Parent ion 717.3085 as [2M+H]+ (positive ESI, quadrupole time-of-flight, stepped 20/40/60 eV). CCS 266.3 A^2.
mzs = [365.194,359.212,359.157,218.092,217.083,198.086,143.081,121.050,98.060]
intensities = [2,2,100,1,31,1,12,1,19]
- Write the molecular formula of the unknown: C20H20F2N2O2
- Annotated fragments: 143.081 C6H11N2O2+; 98.060 C5H8NO+
- Structure, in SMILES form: CN1C(=O)CCC1C(=O)NC(Cc1cccc(F)c1)c1cccc(F)c1
